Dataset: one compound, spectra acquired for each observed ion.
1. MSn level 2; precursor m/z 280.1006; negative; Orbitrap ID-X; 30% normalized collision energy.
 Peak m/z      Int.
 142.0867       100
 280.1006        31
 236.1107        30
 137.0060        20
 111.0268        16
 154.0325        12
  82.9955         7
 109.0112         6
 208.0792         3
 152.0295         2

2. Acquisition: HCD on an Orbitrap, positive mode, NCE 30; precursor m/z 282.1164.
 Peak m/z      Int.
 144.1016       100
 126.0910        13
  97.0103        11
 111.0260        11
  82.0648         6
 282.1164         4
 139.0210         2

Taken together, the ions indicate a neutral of 281.1079 from 280.1006 as [M-H]-; 281.1091 from 282.1164 as [M+H]+.
Question: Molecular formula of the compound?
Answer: C14H19NO3S
Question: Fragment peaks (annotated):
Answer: from the [M-H]- precursor, 236.1107 C13H18NOS-; 154.0325 C7H8NOS-; 142.0867 C7H12NO2-; 137.0060 C7H5OS-; 111.0268 C6H7S-
Question: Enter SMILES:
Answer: O=C(O)CC1CCN(C(=O)CCc2ccsc2)CC1
